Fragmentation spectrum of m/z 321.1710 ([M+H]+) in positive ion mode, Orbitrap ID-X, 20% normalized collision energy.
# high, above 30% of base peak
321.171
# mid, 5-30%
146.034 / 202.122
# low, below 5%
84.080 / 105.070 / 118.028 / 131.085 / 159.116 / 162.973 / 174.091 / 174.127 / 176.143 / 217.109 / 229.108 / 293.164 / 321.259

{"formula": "C19H20N4O", "smiles": "Cc1ccccc1C1CCN(C(=O)c2ccc3n[nH]nc3c2)CC1"}
